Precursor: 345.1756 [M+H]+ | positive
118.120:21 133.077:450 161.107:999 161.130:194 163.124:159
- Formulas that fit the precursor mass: C15H31ClFO3P (0.0 ppm), C18H24N4OS (+3.6 ppm), C13H24F4N4S (+7.4 ppm), C9H23F2N8O2P (+9.8 ppm); 49 CHNOPSFCl formulas within 10 ppm
- Neutral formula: C18H24N4OS
- Ring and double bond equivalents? 9
- Record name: 3-(4-methyl-1,3-thiazol-2-yl)-4-{[6-(pyrrolidin-1-yl)pyridin-3-yl]methyl}morpholine
- Suggested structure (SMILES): Cc1csc(C2COCCN2Cc2ccc(N3CCCC3)nc2)n1
- Instrument: Bruker timsTOF Pro 2
- CE: 40 eV
- CCS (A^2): 272.3
